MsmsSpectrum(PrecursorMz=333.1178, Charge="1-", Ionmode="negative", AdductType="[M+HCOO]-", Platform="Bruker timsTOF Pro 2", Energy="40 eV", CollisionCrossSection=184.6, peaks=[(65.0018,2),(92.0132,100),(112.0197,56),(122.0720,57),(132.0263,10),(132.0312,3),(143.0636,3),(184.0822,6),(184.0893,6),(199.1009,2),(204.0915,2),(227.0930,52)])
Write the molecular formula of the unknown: C12H15F3N4O
Exam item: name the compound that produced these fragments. (3S,4S)-1-(2,6-dimethylpyrimidin-4-yl)-4-(trifluoromethyl)pyrrolidine-3-carboxamide
Tentative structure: FC(F)(F)C1CN(c2cc(C)nc(C)n2)CC1C(N)=O
